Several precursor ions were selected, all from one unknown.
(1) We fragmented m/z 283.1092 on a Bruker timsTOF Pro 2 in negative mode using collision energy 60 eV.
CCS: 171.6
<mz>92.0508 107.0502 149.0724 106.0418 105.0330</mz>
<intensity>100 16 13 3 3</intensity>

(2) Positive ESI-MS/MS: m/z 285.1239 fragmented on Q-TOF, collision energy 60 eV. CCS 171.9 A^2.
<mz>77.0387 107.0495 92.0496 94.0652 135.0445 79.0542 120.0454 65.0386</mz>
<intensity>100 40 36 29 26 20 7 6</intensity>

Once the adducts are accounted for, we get 284.1165 from 283.1092 as [M-H]-, 284.1166 from 285.1239 as [M+H]+.
Which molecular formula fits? C16H16N2O3. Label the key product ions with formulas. from the [M-H]- precursor, 149.0724 C8H9N2O-; 107.0502 C7H7O-; 106.0418 C7H6O-; 92.0508 C6H6N-. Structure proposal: CNC(=O)c1cccc(NC(=O)c2cc(C)ccc2O)c1.
